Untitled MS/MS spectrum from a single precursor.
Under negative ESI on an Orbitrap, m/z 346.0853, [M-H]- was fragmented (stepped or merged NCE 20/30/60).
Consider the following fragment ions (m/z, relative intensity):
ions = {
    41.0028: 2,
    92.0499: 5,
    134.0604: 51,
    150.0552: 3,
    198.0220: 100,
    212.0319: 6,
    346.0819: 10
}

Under [M-H]-, neutral M equals 346.0853 + 1.0073 = 347.0926 Da.
Mass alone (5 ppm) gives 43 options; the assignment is C16H17N3O4S, error -4.0 ppm, RDBE 10.
Annotated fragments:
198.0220 C8H8NO3S-, loss of C8H8N2O
134.0604 C8H8NO-, loss of C8H8N2O3S
92.0499 C6H6N-, loss of C10H10N2O4S
For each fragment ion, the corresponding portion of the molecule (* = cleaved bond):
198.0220 *S(=O)(=O)c1ccc(NC(C)=O)cc1
92.0499 *Nc1ccc(*)cc1
This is N-(4-{[2-(3-methylbenzoyl)hydrazino]sulfonyl}phenyl)acetamide (C16H17N3O4S): CC(=O)Nc1ccc(S(=O)(=O)NNC(=O)c2cccc(C)c2)cc1
